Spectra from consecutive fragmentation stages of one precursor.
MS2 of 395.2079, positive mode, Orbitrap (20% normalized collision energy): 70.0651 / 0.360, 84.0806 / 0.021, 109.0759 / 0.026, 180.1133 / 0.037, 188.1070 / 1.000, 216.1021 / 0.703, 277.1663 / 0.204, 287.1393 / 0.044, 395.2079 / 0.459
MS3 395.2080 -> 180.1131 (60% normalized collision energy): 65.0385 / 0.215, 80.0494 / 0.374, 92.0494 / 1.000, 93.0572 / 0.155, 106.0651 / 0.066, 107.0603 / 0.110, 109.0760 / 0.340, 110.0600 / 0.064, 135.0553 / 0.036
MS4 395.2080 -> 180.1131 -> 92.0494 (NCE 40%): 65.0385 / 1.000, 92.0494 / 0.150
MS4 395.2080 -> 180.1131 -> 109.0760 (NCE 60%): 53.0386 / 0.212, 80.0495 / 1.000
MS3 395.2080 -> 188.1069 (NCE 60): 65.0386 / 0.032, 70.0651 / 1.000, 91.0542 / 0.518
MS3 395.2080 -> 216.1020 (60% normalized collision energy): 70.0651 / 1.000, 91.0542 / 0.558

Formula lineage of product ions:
C22H27N4O3+ -(C13H13NO2)-> C9H14N3O+ -(C3H8N2O)-> C6H6N+
C22H27N4O3+ -(C13H13NO2)-> C9H14N3O+ -(C3H5NO)-> C6H9N2+
C22H27N4O3+ -(C10H13N3O2)-> C12H14NO+
C22H27N4O3+ -(C9H13N3O)-> C13H14NO2+
Q: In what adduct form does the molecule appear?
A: [M+H]+
Q: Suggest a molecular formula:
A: C22H26N4O3
Q: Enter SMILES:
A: O=C(CCNC(=O)C1CCCN1C(=O)Cc1ccccc1)NCc1cccnc1
